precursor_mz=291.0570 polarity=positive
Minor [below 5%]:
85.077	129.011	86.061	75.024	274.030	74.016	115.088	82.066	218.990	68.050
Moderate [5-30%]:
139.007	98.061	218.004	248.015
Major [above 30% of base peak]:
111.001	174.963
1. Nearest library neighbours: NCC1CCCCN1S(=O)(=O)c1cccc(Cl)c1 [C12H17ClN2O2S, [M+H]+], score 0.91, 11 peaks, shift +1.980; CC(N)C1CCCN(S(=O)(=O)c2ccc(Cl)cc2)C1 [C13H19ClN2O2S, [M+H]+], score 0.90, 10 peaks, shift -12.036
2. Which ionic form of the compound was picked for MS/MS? [M+H]+
3. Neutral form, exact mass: 290.0492
4. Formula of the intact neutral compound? C11H15ClN2O3S
5. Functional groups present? primary amine; sulfonamide; benzene ring; morpholine; aryl chloride
6. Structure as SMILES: c1cc(Cl)ccc1S(=O)(=O)N1CCOC(CN)C1
7. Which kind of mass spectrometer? Bruker timsTOF Pro 2
8. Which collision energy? 40 eV
9. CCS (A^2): 163.2
